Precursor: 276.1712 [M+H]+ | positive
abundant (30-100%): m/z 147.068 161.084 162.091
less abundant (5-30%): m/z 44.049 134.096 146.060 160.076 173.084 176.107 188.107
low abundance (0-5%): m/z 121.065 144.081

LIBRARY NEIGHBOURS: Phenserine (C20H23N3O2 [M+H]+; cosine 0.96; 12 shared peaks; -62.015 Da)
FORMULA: C15H21N3O2
PRECURSOR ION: C15H22N3O2+
FRAGMENTS: 176.107 C11H14NO+, 162.091 C10H12NO+, 161.084 C10H11NO+, 147.068 C9H9NO+, 44.049 C2H6N+
RDBE: 7
CLASS: Pyrroloindoles
NP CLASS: Alkaloids; Tryptophan alkaloids
GROUPS: tertiary amine, aniline nitrogen, carbamate, benzene ring, pyrrolidine
NAME: physostigmine
SMILES: CNC(=O)Oc1ccc2c(c1)C1(C)CCN(C)C1N2C
MAIN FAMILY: Streptomycetaceae
INSTRUMENT: Orbitrap ID-X
COLLISION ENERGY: NCE 60%
